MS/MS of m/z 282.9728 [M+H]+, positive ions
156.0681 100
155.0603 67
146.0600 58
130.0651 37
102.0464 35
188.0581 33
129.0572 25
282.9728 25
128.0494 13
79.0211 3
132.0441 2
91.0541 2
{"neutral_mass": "281.9654", "formula": "C10H7IN2", "fragments": "156.0681 C10H8N2+, 155.0603 C10H7N2+", "neutral_losses": "I (an iodine radical) to 156.0681, HI (hydrogen iodide) to 155.0603", "class": "Organoheterocyclic compounds > Diazines > Pyrimidines and pyrimidine derivatives", "smiles": "c1ccc(-c2cc(I)ncn2)cc1", "name": "4-iodo-6-phenylpyrimidine", "instrument": "Orbitrap ID-X", "collision_energy": "NCE 45"}
